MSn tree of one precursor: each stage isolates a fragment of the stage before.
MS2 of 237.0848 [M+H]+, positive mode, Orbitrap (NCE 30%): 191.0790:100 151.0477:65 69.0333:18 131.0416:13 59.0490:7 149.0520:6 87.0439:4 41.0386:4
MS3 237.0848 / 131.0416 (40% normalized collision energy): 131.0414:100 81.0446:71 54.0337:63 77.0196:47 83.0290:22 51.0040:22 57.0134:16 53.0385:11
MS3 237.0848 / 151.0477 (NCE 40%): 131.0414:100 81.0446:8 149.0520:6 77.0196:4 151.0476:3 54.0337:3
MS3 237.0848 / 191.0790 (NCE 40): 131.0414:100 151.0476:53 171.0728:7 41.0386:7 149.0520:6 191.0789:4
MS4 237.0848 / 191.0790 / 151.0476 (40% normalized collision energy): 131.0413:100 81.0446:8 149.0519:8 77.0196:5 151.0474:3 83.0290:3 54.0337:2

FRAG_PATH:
C9H12F3N2O2+, minus C4H7FO2 gives C5H5F2N2+
C9H12F3N2O2+, minus C4H6O2 gives C5H6F3N2+
C9H12F3N2O2+, minus CH2O2 gives C8H10F3N2+, minus C3H4 gives C5H6F3N2+
{"formula": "C9H11F3N2O2", "smiles": "Cc1cn(C(C)(C)C(=O)O)nc1C(F)(F)F"}
